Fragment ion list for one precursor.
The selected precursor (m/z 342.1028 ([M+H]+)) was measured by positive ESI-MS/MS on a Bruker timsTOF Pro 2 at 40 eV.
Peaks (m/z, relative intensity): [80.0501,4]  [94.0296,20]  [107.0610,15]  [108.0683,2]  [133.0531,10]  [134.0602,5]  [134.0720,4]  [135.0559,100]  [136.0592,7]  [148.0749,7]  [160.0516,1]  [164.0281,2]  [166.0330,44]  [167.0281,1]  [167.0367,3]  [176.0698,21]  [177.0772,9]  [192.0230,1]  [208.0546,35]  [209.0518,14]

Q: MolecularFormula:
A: C16H15N5O2S
Q: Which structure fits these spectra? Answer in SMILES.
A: COc1ccc(-c2nsc(NC(=O)c3cnc(C)nc3C)n2)cc1
Q: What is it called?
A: N-[3-(4-methoxyphenyl)-1,2,4-thiadiazol-5-yl]-2,4-dimethylpyrimidine-5-carboxamide
